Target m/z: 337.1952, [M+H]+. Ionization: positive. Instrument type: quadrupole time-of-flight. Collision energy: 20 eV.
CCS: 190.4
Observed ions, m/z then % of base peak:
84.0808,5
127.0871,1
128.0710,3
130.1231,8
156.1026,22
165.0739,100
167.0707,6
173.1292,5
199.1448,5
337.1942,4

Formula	C18H28N2O2S
Smiles	CCOC1CCN(C(=O)NC(C)c2ccc(SCC)cc2)CC1
